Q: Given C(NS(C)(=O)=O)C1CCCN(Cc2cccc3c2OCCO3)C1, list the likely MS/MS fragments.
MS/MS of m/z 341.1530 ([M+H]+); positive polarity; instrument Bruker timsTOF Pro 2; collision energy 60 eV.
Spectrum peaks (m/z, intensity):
intermediate (5-30%) | 91.0543 / 93.0702 / 103.0547 / 121.0652 / 123.0442
dominant (>30%) | 77.0387 / 105.0338 / 149.0603
CCS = 175.1
